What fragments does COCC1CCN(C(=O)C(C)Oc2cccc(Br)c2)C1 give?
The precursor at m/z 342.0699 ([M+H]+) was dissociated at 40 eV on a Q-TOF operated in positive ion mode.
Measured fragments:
Peak m/z	rel. int.	assignment
82.0652	15	C5H8N+
84.0806	42	C5H10N+
85.0647	25	C5H9O+
85.0885	26	C5H11N+
100.0760	38	C5H10NO+
116.1075	33	C6H14NO+
120.0575	64	C8H8O+
126.0917	100	C7H12NO+
141.1153	26	C8H15NO+
142.1231	51	C8H16NO+
198.9754	16	C8H8BrO+
